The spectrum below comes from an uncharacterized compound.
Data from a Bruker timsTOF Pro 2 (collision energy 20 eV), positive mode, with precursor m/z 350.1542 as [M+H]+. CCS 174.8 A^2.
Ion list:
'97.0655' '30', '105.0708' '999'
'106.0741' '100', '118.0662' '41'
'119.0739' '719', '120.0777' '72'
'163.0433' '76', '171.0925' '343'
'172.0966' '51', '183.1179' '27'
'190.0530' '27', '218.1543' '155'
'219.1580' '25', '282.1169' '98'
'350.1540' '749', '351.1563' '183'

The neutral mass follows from [M+H]+ as 350.1542 - 1.0073 = 349.1469 Da.
formula_candidates=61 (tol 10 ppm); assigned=C17H23N3O3S; error=+2.6 ppm; rdbe=8
Reading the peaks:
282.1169 C14H20NO3S+, loss of C3H4N2
171.0925 C11H11N2+, loss of C6H13NO3S
163.0433 C6H11O3S+, loss of C11H13N3
119.0739 C8H9N+, loss of C9H15N2O3S
118.0662 C8H8N+, loss of C9H16N2O3S
105.0708 C8H9+, loss of C9H15N3O3S
Fragment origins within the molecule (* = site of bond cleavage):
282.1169 *Cc1ccc(CNS(=O)(=O)CC2CCOCC2)cc1
171.0925 *Cc1ccc(Cn2cccn2)cc1
163.0433 *S(=O)(=O)CC1CCOCC1
119.0739 *Cc1ccc(CN*)cc1
Match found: C17H23N3O3S / O=S(=O)(CC1CCOCC1)NCc1ccc(Cn2cccn2)cc1
